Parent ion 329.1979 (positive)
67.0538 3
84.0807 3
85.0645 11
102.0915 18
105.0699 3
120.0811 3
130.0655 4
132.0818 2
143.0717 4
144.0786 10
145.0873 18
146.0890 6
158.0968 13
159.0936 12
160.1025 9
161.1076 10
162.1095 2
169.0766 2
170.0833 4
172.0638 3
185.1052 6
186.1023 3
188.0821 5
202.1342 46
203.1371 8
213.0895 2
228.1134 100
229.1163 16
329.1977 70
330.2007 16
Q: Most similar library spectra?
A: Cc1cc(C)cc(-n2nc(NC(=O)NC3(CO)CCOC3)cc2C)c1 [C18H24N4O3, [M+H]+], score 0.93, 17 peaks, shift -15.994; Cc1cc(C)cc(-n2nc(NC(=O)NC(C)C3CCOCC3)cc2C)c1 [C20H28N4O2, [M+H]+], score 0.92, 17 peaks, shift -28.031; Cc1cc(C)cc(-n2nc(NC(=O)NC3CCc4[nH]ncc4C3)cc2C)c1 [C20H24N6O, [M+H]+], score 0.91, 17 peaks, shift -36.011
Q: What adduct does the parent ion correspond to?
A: [M+H]+
Q: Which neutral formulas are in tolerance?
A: C15H25FN4O3 (-1.4 ppm), C18H24N4O2 (+2.1 ppm), C15H28N4O2S (-8.1 ppm); 29 CHNOPSFCl formulas within 10 ppm
Q: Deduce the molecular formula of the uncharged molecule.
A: C18H24N4O2
Q: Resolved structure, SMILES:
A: Cc1cc(C)cc(-n2nc(NC(=O)NCC3CCCO3)cc2C)c1
Q: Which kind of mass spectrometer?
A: Bruker timsTOF Pro 2
Q: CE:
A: stepped 20/40/60 eV
Q: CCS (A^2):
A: 187.6
